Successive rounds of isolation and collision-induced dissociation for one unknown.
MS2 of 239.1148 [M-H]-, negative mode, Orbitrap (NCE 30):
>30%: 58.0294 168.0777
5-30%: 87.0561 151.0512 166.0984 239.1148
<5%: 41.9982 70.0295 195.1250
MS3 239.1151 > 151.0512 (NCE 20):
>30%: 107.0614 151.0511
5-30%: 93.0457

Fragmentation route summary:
C10H15N4O3- -(C3H8N2O)-> C7H7N2O2-
1. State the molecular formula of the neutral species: C10H16N4O3
2. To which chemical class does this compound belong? Peptidomimetics / Hybrid peptides
3. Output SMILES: N(C(=O)CCN)C(Cc1cncn1C)C(=O)O
4. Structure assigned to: Anserine
5. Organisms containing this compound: Pyropia yezoensis, Caenorhabditis elegans
